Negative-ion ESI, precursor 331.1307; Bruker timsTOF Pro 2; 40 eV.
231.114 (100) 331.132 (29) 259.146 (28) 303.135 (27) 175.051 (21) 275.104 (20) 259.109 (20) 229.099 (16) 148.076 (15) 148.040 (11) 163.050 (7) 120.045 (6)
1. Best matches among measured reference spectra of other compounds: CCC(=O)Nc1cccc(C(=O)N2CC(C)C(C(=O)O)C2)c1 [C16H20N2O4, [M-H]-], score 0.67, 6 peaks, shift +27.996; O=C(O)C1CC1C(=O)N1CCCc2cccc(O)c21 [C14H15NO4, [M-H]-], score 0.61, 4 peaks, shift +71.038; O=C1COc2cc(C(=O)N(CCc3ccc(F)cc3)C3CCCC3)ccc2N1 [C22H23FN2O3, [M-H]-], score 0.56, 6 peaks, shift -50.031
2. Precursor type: [M-H]-
3. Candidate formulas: C17H20N2O5 (+2.3 ppm), C13H26ClFO6 (-6.7 ppm), C14H24N2O5S (-7.9 ppm), C16H23F2O3P (+8.1 ppm), C15H19F3N2O3 (+9.6 ppm); 59 CHNOPSFCl formulas within 10 ppm
4. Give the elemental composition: C17H20N2O5
5. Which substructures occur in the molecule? ester, amide, lactam, benzene ring, piperidine
6. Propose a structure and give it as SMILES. CCOC(=O)C1CCCN(C(=O)c2ccc3c(c2)OCC(=O)N3)C1
7. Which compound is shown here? ethyl 1-(3-oxo-3,4-dihydro-2H-1,4-benzoxazine-7-carbonyl)piperidine-3-carboxylate
